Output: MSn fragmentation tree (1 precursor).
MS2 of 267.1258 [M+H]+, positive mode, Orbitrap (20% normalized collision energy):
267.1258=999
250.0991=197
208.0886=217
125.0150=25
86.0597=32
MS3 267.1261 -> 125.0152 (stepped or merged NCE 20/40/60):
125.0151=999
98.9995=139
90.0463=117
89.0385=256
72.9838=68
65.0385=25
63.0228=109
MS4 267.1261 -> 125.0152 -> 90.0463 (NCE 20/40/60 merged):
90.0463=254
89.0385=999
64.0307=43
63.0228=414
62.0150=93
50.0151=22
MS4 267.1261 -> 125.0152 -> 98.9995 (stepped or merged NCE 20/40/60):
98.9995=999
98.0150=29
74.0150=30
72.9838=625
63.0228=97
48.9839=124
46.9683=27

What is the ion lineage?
C14H20ClN2O+ -(C7H14N2O)-> C7H6Cl+ -(Cl)-> C7H6+
C14H20ClN2O+ -(C7H14N2O)-> C7H6Cl+ -(C2H2)-> C5H4Cl+
- State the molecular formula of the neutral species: C14H19ClN2O
- Structure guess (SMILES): c1cc(Cl)ccc1CC1CC(NC(C)=O)CCN1
